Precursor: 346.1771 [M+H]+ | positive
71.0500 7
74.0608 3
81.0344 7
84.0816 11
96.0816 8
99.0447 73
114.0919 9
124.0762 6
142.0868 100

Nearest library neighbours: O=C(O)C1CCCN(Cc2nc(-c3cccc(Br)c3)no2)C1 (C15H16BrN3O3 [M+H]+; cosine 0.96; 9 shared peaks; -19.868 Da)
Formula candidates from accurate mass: C16H28NO5P (-2.0 ppm), C18H23N3O4 (+2.8 ppm), C18H24ClN5 (-6.4 ppm), C15H24F5NO2 (-8.4 ppm); 48 CHNOPSFCl formulas within 10 ppm
Formula: C18H23N3O4
Parent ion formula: C18H24N3O4+
What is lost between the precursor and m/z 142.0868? C11H12N2O2
Proper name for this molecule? 1-[2-(2,2-dimethyl-3-oxo-1,2,3,4-tetrahydroquinoxalin-1-yl)-2-oxoethyl]piperidine-3-carboxylic acid
Write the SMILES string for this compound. CC1(C)C(=O)Nc2ccccc2N1C(=O)CN1CCCC(C(=O)O)C1
Instrument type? Bruker timsTOF Pro 2
Which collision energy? 60 eV
CCS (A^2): 186.3
